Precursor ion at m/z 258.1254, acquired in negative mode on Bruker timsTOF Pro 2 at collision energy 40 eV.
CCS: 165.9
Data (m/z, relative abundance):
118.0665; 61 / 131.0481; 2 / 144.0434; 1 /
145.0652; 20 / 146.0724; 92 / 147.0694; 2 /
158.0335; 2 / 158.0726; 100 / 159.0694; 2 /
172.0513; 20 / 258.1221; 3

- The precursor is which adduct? [M-H]-
- Determine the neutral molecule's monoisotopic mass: 259.1321
- What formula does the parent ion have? C14H16N3O2-
- Formula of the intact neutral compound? C14H17N3O2
- Elucidated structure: O1CCCC(C(=O)Nc2ccc3c(C)n[nH]c3c2)C1
- Which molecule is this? N-(3-methyl-1H-indazol-6-yl)oxane-3-carboxamide
